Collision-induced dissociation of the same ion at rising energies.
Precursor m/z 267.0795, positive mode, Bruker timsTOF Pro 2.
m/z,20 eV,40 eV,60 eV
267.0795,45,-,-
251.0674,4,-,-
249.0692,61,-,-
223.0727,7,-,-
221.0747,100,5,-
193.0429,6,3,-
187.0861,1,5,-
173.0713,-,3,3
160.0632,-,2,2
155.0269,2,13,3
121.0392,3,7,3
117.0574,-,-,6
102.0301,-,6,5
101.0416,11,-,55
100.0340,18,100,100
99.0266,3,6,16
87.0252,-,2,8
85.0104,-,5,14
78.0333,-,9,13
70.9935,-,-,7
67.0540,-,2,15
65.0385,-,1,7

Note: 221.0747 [C11H13N2OS+] is the top peak at low CE, replaced by 100.0340 [C5H8S+] once the energy is high.
{"adduct": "[M+H]+", "formula": "C12H14N2O3S", "smiles": "O=C(NCC1CCCS1)c1ccc(C(=O)O)nc1"}
